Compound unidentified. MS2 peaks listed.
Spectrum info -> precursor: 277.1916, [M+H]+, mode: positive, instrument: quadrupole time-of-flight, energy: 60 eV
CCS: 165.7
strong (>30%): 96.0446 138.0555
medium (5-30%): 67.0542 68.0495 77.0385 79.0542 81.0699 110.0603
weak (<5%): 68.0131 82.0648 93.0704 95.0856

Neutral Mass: 276.1838
Fragments: 138.0555 C7H8NO2+, 110.0603 C6H8NO+, 96.0446 C5H6NO+, 81.0699 C6H9+, 79.0542 C6H7+, 77.0385 C6H5+, 68.0495 C4H6N+, 67.0542 C5H7+
Formula: C16H24N2O2
Rdbe: 6
Smiles: CCc1nc(C(=O)N2CC3(CCC3)C2C(C)C)c(C)o1
Name: 2-(2-ethyl-5-methyl-1,3-oxazole-4-carbonyl)-1-(propan-2-yl)-2-azaspiro[3.3]heptane
